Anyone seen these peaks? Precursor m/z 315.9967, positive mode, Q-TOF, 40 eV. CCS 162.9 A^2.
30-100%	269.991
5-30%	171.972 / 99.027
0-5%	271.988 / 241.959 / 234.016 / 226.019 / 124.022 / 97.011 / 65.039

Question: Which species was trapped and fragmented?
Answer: [M+H]+
Question: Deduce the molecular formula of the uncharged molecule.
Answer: C13H11Cl2NO2S
Question: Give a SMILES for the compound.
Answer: Clc1cccc(Cl)c1-c1nc(C(C)(C)C(=O)O)cs1
